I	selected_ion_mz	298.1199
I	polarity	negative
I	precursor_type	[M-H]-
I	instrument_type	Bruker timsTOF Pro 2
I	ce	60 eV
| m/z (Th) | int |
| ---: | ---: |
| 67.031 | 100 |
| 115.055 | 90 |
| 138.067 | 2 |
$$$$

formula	C16H17N3O3
fragments	115.055 C9H7-, 67.031 C3H3N2-
smiles	O=C(CCn1cccn1)NC1CC(C(=O)O)c2ccccc21
